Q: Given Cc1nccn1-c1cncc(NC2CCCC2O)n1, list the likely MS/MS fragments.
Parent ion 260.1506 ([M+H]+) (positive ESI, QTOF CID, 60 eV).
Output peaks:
67.0302,35 = C3H3N2+
67.0552,59 = C5H7+
77.0395,10
81.0458,95 = C4H5N2+
83.0613,100 = C4H7N2+
84.0818,33 = C5H10N+
92.0253,31 = C4H2N3+
94.0413,11 = C4H4N3+
95.0615,21
105.0454,18 = C6H5N2+
108.0571,38 = C5H6N3+
118.0415,10 = C6H4N3+
120.0560,11 = C6H6N3+
122.0715,12 = C6H8N3+
132.0559,35 = C7H6N3+
159.0669,15 = C8H7N4+
